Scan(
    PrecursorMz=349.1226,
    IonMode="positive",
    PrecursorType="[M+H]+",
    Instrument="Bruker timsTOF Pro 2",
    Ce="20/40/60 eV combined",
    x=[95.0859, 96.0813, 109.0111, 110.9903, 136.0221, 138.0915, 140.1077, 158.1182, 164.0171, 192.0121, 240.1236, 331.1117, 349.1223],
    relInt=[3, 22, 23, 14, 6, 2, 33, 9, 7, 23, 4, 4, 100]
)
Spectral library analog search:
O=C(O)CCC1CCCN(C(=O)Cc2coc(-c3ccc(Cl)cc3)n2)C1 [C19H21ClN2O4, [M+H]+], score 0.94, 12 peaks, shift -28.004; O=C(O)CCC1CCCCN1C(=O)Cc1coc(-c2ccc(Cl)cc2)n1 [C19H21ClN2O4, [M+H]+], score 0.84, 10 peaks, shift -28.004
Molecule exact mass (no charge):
348.1144
Formulas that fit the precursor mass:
C17H17F5O2 (+1.3 ppm), C14H27ClF2OS2 (-1.9 ppm), C17H20N2O4S (+2.7 ppm), C13H24Cl2F2N2O2 (-8.5 ppm); 95 CHNOPSFCl formulas within 10 ppm
Give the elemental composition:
C17H20N2O4S
Formula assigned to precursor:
C17H21N2O4S+
Suggested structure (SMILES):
O=C(O)CCC1CCCN(C(=O)Cc2coc(-c3cccs3)n2)C1
So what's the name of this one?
3-(1-{2-[2-(thiophen-2-yl)-1,3-oxazol-4-yl]acetyl}piperidin-3-yl)propanoic acid
